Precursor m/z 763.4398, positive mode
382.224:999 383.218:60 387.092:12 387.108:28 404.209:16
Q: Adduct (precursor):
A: [2M+H]+
Q: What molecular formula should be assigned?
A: C21H27N5O2
Q: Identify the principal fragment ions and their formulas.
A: 382.224 C21H28N5O2+
Q: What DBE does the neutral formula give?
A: 11
Q: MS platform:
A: Bruker timsTOF Pro 2
Q: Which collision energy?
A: 20 eV
